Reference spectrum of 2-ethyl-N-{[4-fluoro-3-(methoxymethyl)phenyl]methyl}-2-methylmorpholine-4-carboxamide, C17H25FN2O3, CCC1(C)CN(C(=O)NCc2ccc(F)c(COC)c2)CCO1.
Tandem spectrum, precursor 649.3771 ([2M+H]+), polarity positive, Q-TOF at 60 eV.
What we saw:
88.041	24
128.108	100 C7H14NO+
130.124	41 C7H16NO+
153.071	17 C9H10FO+
165.054	25
